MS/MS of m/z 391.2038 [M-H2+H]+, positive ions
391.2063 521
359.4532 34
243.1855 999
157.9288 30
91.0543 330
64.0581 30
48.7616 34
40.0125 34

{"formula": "C21H32N2O3S", "precursor_ion": "C21H31N2O3S+", "smiles": "O=S1(=O)CCC(O)(CN2CCC3(CCN(Cc4ccccc4)CC3)C2)CC1", "name": "4-({8-benzyl-2,8-diazaspiro[4.5]decan-2-yl}methyl)-4-hydroxy-1lambda6-thiane-1,1-dione", "instrument": "Bruker timsTOF Pro 2", "collision_energy": "40 eV", "ccs": "203.2"}
